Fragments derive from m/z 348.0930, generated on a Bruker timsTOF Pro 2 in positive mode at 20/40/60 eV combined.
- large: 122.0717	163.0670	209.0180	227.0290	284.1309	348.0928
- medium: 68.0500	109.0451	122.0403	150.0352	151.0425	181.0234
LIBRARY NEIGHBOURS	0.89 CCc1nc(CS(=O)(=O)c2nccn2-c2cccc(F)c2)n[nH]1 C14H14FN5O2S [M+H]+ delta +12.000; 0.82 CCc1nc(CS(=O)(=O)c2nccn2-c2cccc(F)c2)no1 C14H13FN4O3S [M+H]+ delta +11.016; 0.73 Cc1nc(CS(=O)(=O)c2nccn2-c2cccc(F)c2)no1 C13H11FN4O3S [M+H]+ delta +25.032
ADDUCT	[M+H]+
CANDIDATE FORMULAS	C15H14FN5O2S (+1.4 ppm), C12H21ClF2NO4P (-2.2 ppm), C15H17N5OS2 (-5.0 ppm); 84 CHNOPSFCl formulas within 10 ppm
FORMULA	C15H14FN5O2S
GROUPS	sulfone; benzene ring; imidazole; aryl fluoride
SMILES	O=S(=O)(Cc1nc(C2CC2)n[nH]1)c1nccn1-c1cccc(F)c1
